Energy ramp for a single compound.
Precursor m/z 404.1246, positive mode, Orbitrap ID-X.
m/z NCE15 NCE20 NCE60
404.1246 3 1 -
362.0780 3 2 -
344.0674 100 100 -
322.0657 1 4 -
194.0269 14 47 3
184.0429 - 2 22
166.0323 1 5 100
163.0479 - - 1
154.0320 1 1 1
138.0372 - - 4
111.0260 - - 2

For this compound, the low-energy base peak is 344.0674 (C14H13F3N3O2S+) and the high-energy base peak is 166.0323 (C8H8NOS+).
Adduct	[M+H]+
Fragments	344.0674 C14H13F3N3O2S+, 194.0269 C9H8NO2S+, 184.0429 C8H10NO2S+, 166.0323 C8H8NOS+
Formula	C17H20F3N3O3S
Smiles	Cc1sc(NC(=O)Cn2nc(C(F)(F)F)cc2C)c(C(=O)OC(C)C)c1C
